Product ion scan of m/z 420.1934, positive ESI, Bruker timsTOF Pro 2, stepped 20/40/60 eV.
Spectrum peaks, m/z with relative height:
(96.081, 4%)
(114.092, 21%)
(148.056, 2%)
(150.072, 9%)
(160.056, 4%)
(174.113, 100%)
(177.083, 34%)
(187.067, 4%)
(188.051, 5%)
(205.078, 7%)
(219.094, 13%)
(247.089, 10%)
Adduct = [M+H]+
Formula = C21H26FN3O5
Name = methyl 2-{1-[2-acetamido-3-(6-fluoro-1H-indol-3-yl)propanoyl]piperidin-4-yl}-2-hydroxyacetate
Smiles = COC(=O)C(O)C1CCN(C(=O)C(Cc2c[nH]c3cc(F)ccc23)NC(C)=O)CC1
